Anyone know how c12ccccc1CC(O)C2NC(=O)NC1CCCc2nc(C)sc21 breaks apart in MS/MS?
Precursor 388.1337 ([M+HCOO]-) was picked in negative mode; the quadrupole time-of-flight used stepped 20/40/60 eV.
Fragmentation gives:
dominant (>30%): 130.0664 [C9H8N-] / 148.0765 [C9H10NO-] / 324.1175 [C18H18N3OS-] / 342.1287 [C18H20N3O2S-] | intermediate (5-30%): 193.0441 [C9H9N2OS-]
Collision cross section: 195.8
